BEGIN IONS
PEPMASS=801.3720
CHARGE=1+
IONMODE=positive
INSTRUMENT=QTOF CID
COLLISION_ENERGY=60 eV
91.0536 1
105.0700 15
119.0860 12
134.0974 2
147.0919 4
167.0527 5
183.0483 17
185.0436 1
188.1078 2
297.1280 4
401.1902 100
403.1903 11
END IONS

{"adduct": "[2M+H]+", "formula": "C22H28N2O3S", "precursor_ion": "C44H57N4O6S2+", "rdbe": "10", "smiles": "C(Cc1ccccc1)N1CC(CNS(=O)(=O)c2ccc(C(C)C)cc2)CC1=O"}
